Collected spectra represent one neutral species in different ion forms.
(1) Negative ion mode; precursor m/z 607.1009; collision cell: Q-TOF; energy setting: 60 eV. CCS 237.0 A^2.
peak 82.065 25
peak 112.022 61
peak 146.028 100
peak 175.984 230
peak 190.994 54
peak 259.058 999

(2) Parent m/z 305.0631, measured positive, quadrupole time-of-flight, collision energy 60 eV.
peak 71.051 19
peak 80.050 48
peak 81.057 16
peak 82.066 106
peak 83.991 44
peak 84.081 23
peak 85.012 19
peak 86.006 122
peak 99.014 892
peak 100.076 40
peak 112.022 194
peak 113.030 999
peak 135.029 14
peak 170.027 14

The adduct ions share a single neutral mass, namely 304.0541 from 607.1009 as [2M-H]-, 304.0558 from 305.0631 as [M+H]+.
Q: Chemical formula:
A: C11H16N2O4S2
Q: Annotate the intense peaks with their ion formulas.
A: from the [2M-H]- precursor, 259.058 C10H15N2O2S2-; 175.984 C5H6NO2S2-; 146.028 C5H8NO2S-; 112.022 C5H6NS-
Q: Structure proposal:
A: CCc1ncc(S(=O)(=O)N2CC(C)C(C(=O)O)C2)s1
